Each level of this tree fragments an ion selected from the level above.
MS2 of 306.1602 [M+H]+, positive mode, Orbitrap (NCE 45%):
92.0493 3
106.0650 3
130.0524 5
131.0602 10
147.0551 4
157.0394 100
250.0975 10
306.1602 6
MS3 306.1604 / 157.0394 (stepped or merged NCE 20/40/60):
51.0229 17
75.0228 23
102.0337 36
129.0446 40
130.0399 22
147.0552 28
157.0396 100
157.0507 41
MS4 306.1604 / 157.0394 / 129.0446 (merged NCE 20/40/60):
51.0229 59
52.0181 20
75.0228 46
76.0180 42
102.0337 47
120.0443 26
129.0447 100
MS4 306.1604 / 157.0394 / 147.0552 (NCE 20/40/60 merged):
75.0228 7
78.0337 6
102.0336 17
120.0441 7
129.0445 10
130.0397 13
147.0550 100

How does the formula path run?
C19H20N3O+, minus C10H15N gives C9H5N2O+, minus CO gives C8H5N2+
1. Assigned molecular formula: C19H19N3O
2. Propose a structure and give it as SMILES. CCCCc1ccc(NC(=O)c2ccc3nccnc3c2)cc1
